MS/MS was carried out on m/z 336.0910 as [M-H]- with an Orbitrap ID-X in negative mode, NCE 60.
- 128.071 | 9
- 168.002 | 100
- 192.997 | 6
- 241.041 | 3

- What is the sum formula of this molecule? C16H17ClFN3O2
- Precursor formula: C16H16ClFN3O2-
- Predicted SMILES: CNC(=O)C1CCCCN1C(=O)c1[nH]c2ccc(F)cc2c1Cl
